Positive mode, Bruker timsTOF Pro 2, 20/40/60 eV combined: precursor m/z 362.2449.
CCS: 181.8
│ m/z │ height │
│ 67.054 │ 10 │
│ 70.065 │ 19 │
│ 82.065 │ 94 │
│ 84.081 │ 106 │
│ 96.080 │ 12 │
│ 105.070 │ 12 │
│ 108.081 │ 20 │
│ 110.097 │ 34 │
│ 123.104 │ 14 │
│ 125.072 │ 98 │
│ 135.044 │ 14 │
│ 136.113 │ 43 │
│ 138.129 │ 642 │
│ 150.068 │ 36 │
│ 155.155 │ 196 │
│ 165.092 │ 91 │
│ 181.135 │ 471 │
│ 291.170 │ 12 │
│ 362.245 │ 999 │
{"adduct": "[M+H]+", "formula": "C20H31N3O3", "fragments": "181.135 C10H17N2O+; 165.092 C10H13O2+; 155.155 C9H19N2+; 138.129 C9H16N+; 136.113 C9H14N+; 125.072 C6H9N2O+; 84.081 C5H10N+; 82.065 C5H8N+", "groups": "methoxy; tertiary amine; urea; benzene ring; piperidine", "smiles": "C=C(C)CN1CCC(NC(=O)NCCc2ccc(OC)c(OC)c2)CC1"}
